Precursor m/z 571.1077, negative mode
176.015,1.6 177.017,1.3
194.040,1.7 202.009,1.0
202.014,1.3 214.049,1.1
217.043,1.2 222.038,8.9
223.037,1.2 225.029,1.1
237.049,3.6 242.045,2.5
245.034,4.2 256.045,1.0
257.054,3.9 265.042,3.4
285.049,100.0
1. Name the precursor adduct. [2M-H]-
2. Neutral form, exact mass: 286.0565
3. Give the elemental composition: C12H9F3N2O3
4. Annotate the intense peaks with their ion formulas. 285.049 C12H8F3N2O3-; 257.054 C11H8F3N2O2-
5. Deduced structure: O=C(Cc1ccon1)Nc1ccc(O)c(C(F)(F)F)c1
6. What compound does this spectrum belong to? N-[4-hydroxy-3-(trifluoromethyl)phenyl]-2-(1,2-oxazol-3-yl)acetamide
7. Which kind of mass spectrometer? Bruker timsTOF Pro 2
8. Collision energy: 40 eV
9. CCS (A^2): 226.5
